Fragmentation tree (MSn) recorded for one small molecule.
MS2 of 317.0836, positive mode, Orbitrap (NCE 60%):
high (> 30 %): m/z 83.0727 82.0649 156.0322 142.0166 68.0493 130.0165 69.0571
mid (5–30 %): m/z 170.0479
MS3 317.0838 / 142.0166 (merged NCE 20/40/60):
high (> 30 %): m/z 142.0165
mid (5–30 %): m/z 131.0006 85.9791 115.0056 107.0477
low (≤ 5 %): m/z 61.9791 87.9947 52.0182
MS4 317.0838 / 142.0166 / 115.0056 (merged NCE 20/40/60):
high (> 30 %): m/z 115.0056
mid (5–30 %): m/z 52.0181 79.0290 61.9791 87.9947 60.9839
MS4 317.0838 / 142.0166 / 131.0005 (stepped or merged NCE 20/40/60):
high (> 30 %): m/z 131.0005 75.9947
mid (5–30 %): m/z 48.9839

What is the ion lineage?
C12H18ClN4O2S+, minus C7H13NO2S gives C5H5ClN3+, minus CHN gives C4H4ClN2+
1. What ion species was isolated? [M+H]+
2. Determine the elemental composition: C12H17ClN4O2S
3. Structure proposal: O=S(=O)(C1CC1)N1CCCN(c2ncc(Cl)cn2)CC1
